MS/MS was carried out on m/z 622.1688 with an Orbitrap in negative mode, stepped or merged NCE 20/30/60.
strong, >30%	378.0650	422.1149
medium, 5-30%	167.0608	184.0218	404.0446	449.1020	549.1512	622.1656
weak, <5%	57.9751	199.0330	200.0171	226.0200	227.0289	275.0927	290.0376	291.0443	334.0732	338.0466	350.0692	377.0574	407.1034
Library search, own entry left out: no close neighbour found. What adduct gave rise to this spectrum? [M-H]-. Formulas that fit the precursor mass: C29H27F2N7O5S (-0.3 ppm), C37H23F2N5O3 (-1.3 ppm), C20H35F6N3O8S2 (-1.4 ppm), C30H28F2N5O6P (+2.5 ppm), C23H29F4N7O7S (-3.9 ppm); 425 CHNOPSFCl formulas within 5 ppm. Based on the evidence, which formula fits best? C29H27F2N7O5S. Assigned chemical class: Benzenoids > Benzene and substituted derivatives > N-phenylureas. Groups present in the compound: methoxy; tertiary amine; urea; benzene ring; thiophene; pyrimidine; aryl fluoride. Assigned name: Relugolix. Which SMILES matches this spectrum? CONC(=O)Nc1ccc(-c2sc3c(c2CN(C)C)c(=O)n(-c2ccc(OC)nn2)c(=O)n3Cc2c(F)cccc2F)cc1.
